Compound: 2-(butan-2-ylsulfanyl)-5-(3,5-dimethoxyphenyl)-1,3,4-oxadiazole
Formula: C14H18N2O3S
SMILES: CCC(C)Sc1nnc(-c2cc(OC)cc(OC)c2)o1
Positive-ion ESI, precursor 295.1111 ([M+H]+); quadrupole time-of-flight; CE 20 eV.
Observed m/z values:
m/z 163.0633, Int. 32; m/z 165.0555, Int. 23; m/z 181.0739, Int. 23; m/z 196.0436, Int. 176; m/z 205.0616, Int. 51 [C10H9N2O3+]; m/z 239.0494, Int. 1000 [C10H11N2O3S+]; m/z 295.1121, Int. 96 [C14H19N2O3S+]
CCS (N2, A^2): 171.5
